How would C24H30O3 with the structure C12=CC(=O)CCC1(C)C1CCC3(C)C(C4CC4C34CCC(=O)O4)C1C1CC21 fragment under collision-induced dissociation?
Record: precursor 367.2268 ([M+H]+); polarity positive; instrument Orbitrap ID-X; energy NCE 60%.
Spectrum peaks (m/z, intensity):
strong (>30%): 79.0539 [C6H7+] 91.0539 [C7H7+] 93.0695 [C7H9+] 97.0644 [C6H9O+] 105.0695 [C8H9+] 131.0852 [C10H11+]
medium (5-30%): 67.0539 [C5H7+] 81.0695 [C6H9+] 83.0488 [C5H7O+] 107.0852 [C8H11+] 117.0695 [C9H9+] 119.0851 [C9H11+] 129.0695 [C10H9+] 143.0852 [C11H11+] 145.1008 [C11H13+] 157.1009 [C12H13+]
